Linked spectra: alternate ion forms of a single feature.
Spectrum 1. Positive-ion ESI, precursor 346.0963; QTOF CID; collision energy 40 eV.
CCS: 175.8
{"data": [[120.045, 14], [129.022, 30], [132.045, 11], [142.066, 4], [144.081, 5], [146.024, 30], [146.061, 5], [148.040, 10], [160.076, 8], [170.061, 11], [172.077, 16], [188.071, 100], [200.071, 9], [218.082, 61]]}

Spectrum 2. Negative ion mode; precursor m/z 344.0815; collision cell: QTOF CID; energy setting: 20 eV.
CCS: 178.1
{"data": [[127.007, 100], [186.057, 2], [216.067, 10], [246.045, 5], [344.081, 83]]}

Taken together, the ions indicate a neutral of 345.0890 from 346.0963 as [M+H]+, 345.0888 from 344.0815 as [M-H]-.
{"formula": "C17H16ClN3O3", "fragments": "from the [M+H]+ precursor, 218.082 C12H12NO3+, 188.071 C11H10NO2+, 172.077 C11H10NO+, 146.024 C8H4NO2+, 129.022 C5H6ClN2+", "smiles": "O=C(Nc1ccc(Cl)cn1)c1ccccc1NC(=O)C1CCOC1"}
